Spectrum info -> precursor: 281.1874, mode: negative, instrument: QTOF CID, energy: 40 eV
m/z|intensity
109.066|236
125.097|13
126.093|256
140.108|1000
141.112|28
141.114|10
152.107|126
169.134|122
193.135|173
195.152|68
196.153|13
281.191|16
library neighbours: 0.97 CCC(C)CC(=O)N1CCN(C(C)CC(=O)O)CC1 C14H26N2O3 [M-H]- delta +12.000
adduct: [M-H]-
neutral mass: 282.1943
formula: C15H26N2O3
name: 3-[4-(2-cyclopentylacetyl)piperazin-1-yl]butanoic acid
smiles: CC(CC(=O)O)N1CCN(C(=O)CC2CCCC2)CC1
